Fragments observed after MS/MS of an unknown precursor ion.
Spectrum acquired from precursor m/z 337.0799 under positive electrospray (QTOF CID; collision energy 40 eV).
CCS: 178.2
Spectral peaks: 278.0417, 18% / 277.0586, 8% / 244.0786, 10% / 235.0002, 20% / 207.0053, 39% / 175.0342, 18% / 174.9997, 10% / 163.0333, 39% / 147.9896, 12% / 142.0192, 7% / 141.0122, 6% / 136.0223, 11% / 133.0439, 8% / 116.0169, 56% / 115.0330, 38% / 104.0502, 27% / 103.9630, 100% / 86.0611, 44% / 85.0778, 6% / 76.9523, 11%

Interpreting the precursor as [M+H]+ gives M = 337.0799 - 1.0073, i.e. 336.0726 Da.
Mass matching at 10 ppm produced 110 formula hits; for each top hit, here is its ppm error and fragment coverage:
C11H17FN4O3S2 0.0 ppm, 87%
C7H13F4N6O3P +1.0 ppm, 79%
C12H21N2O3PS2 -1.5 ppm, 87%
C13H21ClN2O2S2 -2.0 ppm, 79%
C14H16N4O2S2 +3.4 ppm, 99%
Most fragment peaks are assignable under C14H16N4O2S2, so it is kept (+3.4 ppm, RDBE 9).
Taking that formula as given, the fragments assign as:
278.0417 C12H12N3OS2+, loss of C2H5NO
235.0002 C10H7N2OS2+, loss of C4H10N2O
207.0053 C9H7N2S2+, loss of C5H10N2O2
163.0333 C8H7N2S+, loss of C6H10N2O2S
116.0169 C4H6NOS+, loss of C10H11N3OS
115.0330 C4H7N2S+, loss of C10H10N2O2S
86.0611 C4H8NO+, loss of C10H9N3OS2
Rough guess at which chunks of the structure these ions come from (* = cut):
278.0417 *CCNC(=O)CSc1nc(-c2ccccc2)ns1
235.0002 *C(=O)CSc1nc(-c2ccccc2)ns1
207.0053 *CSc1nc(-c2ccccc2)ns1
163.0333 *c1nc(-c2ccccc2)ns1
The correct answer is N-(2-acetamidoethyl)-2-[(3-phenyl-1,2,4-thiadiazol-5-yl)sulfanyl]acetamide, C14H16N4O2S2, SMILES CC(=O)NCCNC(=O)CSc1nc(-c2ccccc2)ns1.
